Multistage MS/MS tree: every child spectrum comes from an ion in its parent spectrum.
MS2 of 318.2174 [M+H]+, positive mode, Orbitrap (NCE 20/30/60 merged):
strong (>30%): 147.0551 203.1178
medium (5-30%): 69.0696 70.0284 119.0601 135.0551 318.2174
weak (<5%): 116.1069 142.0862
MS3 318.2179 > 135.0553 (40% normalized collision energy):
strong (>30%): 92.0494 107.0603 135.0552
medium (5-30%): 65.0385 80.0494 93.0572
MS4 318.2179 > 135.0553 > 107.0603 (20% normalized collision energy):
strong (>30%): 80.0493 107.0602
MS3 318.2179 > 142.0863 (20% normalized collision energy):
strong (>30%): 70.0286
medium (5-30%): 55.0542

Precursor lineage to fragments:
C18H28N3O2+ -(C11H21NO)-> C7H7N2O+ -(CO)-> C6H7N2+
C18H28N3O2+ -(C11H16N2)-> C7H12NO2+
- Based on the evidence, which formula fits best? C18H27N3O2
- What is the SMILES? CC1COCCN(C(=O)Nc2ccccc2N2CCCCC2)C1
